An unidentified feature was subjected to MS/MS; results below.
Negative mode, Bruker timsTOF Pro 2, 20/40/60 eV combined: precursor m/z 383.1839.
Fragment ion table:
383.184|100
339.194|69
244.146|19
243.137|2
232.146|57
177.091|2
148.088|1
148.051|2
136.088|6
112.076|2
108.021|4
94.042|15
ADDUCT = [M-H]-
NEUTRAL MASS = 384.1910
FORMULA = C19H24N6O3
GROUPS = carboxylic acid; amide; aniline nitrogen; piperidine; pyrazole
SMILES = O=C(O)c1cnc(N2CCCC(c3n[nH]cc3NC(=O)C3CCCC3)C2)cn1
